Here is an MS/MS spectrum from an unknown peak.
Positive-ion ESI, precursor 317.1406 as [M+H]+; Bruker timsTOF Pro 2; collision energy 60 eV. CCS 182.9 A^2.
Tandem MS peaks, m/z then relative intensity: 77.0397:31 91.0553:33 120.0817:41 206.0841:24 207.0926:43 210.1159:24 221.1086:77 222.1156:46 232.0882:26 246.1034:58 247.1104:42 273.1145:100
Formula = C19H16N4O
Smiles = Cc1ccc(C)c2[nH]c(-c3ccc(Oc4cnccn4)cc3)nc12
